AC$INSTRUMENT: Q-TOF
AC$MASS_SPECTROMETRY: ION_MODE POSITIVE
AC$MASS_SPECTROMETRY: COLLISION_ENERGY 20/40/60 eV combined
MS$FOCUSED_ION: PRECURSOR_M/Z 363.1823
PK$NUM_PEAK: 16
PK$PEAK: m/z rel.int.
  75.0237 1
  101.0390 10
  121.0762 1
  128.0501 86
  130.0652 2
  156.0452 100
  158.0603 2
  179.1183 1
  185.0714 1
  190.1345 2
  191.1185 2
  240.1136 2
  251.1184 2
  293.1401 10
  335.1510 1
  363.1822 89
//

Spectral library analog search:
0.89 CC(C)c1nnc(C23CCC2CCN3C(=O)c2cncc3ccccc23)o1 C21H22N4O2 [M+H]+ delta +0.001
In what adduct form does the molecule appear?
[M+H]+
Which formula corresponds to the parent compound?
C21H22N4O2
Which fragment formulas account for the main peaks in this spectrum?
293.1401 C17H17N4O+, 156.0452 C10H6NO+, 128.0501 C9H6N+
Assigned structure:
CC(C)c1nnc(C23CCC2CCN3C(=O)c2cnc3ccccc3c2)o1
